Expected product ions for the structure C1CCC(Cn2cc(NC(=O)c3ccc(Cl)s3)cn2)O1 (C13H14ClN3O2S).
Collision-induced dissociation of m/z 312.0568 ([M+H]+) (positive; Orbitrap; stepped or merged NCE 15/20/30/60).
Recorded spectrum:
strong (>30%): 312.0568 [C13H15ClN3O2S+]
medium (5-30%): 227.9993 [C8H7ClN3OS+] 144.9506 [C5H2ClOS+] 85.0646 [C5H9O+] 67.0540 [C5H7+] 57.0697 [C4H9+] 55.0540 [C4H7+] 43.0177 [C2H3O+]
weak (<5%): 41.0385 [C3H5+]
